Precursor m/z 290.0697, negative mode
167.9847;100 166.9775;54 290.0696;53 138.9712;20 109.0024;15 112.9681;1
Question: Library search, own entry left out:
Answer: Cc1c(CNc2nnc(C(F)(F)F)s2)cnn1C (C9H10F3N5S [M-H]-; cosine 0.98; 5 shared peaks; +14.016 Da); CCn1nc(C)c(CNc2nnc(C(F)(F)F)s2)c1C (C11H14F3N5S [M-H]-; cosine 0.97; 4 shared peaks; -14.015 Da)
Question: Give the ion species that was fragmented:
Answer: [M-H]-
Question: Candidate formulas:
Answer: C10H12F3N5S (+1.5 ppm), C8H14F4N3O2P (+3.4 ppm), C20H9N3 (-9.2 ppm); 42 CHNOPSFCl formulas within 10 ppm
Question: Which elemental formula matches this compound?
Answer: C10H12F3N5S
Question: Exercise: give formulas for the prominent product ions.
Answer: 167.9847 C3HF3N3S-
Question: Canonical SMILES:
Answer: Cc1nn(C)c(C)c1CNc1nnc(C(F)(F)F)s1
Question: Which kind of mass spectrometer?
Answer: Bruker timsTOF Pro 2
Question: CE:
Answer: stepped 20/40/60 eV
Question: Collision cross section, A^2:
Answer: 163.1
